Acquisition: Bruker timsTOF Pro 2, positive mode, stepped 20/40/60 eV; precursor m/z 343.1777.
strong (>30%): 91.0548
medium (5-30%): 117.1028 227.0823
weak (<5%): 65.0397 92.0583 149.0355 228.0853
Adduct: [M+H]+
Neutral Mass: 342.1692
Precursor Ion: C18H23N4O3+
Fragments: 227.0823 C13H11N2O2+, 117.1028 C5H13N2O+, 91.0548 C7H7+
Diagnostic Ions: 91.0548 = benzyl/tropylium
Formula: C18H22N4O3
Rdbe: 10
Groups: amide; urea; benzene ring; pyridine
Smiles: c1(OCc2ccccc2)cc(NC(=O)NC(C)C(=O)N(C)C)ccn1
